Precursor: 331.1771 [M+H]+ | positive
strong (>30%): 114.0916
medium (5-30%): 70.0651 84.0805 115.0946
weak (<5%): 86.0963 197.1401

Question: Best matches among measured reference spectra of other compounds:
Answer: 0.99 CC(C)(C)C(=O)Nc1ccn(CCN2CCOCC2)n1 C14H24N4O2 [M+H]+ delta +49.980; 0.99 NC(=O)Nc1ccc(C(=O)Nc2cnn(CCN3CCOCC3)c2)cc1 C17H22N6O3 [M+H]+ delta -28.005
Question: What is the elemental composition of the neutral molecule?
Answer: C17H22N4O3
Question: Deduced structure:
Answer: C(CN1CCOCC1)n1cc(NC(=O)c2cc(C)ccc2O)cn1
Question: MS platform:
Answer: Bruker timsTOF Pro 2
Question: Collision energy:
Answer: 40 eV
Question: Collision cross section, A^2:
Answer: 188.4
